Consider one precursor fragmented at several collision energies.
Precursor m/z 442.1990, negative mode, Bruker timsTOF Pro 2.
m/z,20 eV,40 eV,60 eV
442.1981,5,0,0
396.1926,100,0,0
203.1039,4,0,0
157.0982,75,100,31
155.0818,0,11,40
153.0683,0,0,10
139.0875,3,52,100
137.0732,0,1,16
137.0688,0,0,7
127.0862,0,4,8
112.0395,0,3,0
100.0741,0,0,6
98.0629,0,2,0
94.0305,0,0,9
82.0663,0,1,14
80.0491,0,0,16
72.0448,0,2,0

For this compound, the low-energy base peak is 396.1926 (C22H26N3O4-) and the high-energy base peak is 139.0875 (C7H11N2O-).
- Give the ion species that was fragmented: [M+HCOO]-
- Which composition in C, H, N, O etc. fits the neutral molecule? C22H27N3O4
- Compound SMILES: CNC(=O)CC1CN(C(=O)NCc2ccc(-c3cccc(OC)c3)cc2)CC1O
